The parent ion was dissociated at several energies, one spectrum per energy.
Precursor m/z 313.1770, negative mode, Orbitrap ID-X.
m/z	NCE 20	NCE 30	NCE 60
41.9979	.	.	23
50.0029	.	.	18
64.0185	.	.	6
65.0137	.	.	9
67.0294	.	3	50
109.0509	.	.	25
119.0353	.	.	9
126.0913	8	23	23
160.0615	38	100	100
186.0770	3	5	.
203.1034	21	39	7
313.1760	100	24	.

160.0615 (C7H6N5-) becomes the base peak at high energy, while 313.1760 (C16H21N6O-) holds that role at low energy.
ADDUCT	[M-H]-
FORMULA	C16H22N6O
SMILES	c1(-n2cccn2)ccc(NCCNC(=O)C2CCCCC2)nn1
